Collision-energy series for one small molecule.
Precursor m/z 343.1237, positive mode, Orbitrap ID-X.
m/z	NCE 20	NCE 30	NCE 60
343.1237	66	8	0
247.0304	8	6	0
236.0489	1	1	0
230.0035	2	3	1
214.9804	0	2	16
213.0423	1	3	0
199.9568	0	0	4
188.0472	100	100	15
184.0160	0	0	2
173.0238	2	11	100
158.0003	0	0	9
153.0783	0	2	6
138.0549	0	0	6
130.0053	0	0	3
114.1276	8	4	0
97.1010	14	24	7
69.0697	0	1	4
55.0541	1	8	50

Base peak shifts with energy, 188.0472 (C8H11ClNO2+) first, then 173.0238 (C7H8ClNO2+) at the top of the ramp.
Question: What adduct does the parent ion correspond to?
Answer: [M+H]+
Question: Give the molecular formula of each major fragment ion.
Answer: 214.9804 C8H6ClNO2S+; 188.0472 C8H11ClNO2+; 173.0238 C7H8ClNO2+; 97.1010 C7H13+; 55.0541 C4H7+
Question: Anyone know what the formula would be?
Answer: C16H23ClN2O2S
Question: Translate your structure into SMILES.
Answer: COc1cc(Cl)c(OC)cc1NC(=S)NC1CCCCCC1
Question: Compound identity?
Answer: N-(4-chloro-2,5-dimethoxyphenyl)-N'-cycloheptylthiourea
